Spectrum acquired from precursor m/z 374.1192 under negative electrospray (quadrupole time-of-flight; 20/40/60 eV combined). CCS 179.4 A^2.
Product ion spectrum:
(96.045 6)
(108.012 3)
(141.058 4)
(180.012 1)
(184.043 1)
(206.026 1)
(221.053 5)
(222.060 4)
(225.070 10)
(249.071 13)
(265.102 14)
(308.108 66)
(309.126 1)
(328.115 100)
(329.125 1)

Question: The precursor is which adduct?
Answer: [M+HCOO]-
Question: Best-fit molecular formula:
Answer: C14H20FN3O3S
Question: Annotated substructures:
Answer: amide; tertiary amine; sulfonamide; benzene ring; pyrrolidine
Question: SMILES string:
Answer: CN(C)S(=O)(=O)c1cccc(CN2CC(F)CC2C(N)=O)c1
